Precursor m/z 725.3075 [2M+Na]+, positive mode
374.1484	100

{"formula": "C20H21N3O3", "precursor_ion": "C40H42N6NaO6+", "fragments": "374.1484 C20H21N3NaO3+", "instrument": "Bruker timsTOF Pro 2", "collision_energy": "20 eV", "ccs": "256.9"}
